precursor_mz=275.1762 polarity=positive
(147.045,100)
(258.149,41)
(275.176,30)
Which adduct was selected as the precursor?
[M+H]+
Uncharged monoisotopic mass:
274.1681
What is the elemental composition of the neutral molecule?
C16H22N2O2
So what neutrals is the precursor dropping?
H3N (ammonia) to 258.149
Ring/double-bond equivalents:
7
Assigned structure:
CC(N)C1CCCN(C(=O)c2ccc3c(c2)CCO3)C1
Compound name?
1-[1-(2,3-dihydro-1-benzofuran-5-carbonyl)piperidin-3-yl]ethan-1-amine
MS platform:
Bruker timsTOF Pro 2
CE:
20 eV
Collision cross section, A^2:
167.1
